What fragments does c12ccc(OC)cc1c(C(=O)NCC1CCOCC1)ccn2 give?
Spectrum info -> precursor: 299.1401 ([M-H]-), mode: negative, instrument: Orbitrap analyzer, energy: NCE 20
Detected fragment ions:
128.0498 = 0.14 C9H6N-
130.0654 = 0.04 C9H8N-
144.0445 = 0.04 C9H6NO-
158.0602 = 0.23 C10H8NO-
299.1390 = 1.00 C17H19N2O3-
